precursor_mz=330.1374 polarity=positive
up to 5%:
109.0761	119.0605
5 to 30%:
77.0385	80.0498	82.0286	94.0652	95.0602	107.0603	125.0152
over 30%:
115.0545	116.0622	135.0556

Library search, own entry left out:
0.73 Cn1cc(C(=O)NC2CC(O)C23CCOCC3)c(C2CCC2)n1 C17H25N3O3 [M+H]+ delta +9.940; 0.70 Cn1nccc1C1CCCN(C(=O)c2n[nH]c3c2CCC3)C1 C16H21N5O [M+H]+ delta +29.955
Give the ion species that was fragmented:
[M+H]+
What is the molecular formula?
C18H20ClN3O
Inferred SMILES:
Cn1cc(C(=O)NC2CC2c2ccc(Cl)cc2)c(C2CCC2)n1
Best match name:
N-[(1R,2S)-2-(4-chlorophenyl)cyclopropyl]-3-cyclobutyl-1-methyl-1H-pyrazole-4-carboxamide
Which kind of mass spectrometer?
Bruker timsTOF Pro 2
Collision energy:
60 eV
Collision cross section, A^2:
183.9
